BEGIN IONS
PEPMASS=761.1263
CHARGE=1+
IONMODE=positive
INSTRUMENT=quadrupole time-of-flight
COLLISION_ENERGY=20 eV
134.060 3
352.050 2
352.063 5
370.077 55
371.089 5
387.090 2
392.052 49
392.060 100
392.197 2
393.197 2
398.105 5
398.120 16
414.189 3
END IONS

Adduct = [2M+Na]+
Formula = C16H16FNO6S
Smiles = c1cc(NS(=O)(=O)c2cc(OC)c(OC)cc2F)c(C(=O)O)cc1C
Name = 2-(2-fluoro-4,5-dimethoxybenzenesulfonamido)-5-methylbenzoic acid
